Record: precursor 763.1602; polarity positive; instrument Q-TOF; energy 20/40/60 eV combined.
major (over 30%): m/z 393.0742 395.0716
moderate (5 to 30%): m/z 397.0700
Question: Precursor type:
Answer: [2M+Na]+
Question: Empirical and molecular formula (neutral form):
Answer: C17H20Cl2N2O3
